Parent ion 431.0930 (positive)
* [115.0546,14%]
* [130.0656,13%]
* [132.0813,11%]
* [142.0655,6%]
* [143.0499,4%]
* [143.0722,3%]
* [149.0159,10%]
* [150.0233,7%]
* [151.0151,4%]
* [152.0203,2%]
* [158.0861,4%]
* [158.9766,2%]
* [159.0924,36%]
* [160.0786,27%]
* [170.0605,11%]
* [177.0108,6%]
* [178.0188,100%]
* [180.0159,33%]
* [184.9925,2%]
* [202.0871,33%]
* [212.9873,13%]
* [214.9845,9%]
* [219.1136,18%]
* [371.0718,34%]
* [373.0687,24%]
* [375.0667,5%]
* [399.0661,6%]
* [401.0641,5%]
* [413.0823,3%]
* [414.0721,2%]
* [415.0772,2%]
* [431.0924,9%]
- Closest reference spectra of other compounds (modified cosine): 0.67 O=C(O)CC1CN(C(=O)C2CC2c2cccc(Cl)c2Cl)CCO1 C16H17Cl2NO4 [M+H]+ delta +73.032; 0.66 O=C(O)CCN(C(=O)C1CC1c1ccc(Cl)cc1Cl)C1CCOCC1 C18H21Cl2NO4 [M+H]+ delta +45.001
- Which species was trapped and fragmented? [M+H]+
- Which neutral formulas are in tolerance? C9H19Cl2F3N8O4 (-0.3 ppm), C22H20Cl2N2O3 (+1.5 ppm), C17H19F5O5S (-3.7 ppm), C16H22Cl2F2N2O5 (-3.9 ppm), C11H24ClN8O2PS2 (-7.6 ppm); 314 CHNOPSFCl formulas within 10 ppm
- Formula: C22H20Cl2N2O3
- Fingerprint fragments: 159.0924 = tryptophan immonium; 130.0656 = indolylmethyl (quinolinium)
- Compound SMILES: COC(=O)C(Cc1c[nH]c2ccccc12)NC(=O)C1CC1c1ccc(Cl)cc1Cl
- MS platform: Bruker timsTOF Pro 2
- CE: 20/40/60 eV combined
- CCS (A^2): 195.8
